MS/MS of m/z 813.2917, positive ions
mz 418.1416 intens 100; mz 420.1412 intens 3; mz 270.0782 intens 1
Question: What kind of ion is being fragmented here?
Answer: [2M+Na]+
Question: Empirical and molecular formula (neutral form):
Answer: C18H25N3O5S
Question: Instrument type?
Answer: Bruker timsTOF Pro 2
Question: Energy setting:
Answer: 40 eV
Question: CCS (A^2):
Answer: 263.2
